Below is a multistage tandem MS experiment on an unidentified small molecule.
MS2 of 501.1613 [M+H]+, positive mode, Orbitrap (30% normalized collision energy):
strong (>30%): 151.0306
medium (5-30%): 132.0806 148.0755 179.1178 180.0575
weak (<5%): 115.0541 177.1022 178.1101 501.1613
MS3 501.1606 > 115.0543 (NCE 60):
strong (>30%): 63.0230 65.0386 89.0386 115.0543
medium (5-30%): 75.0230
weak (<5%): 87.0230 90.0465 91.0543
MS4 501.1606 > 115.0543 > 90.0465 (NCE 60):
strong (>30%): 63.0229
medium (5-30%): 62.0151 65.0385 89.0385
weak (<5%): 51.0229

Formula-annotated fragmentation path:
C26H30ClN2O4S+ -(C17H23ClN2O4S)-> C9H7+ -(C2H)-> C7H6+
Formula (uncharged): C26H29ClN2O4S. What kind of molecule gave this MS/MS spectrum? Sulfanilides. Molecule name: kn-93. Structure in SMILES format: COc1ccc(S(=O)(=O)N(CCO)c2ccccc2CN(C)CC=Cc2ccc(Cl)cc2)cc1.
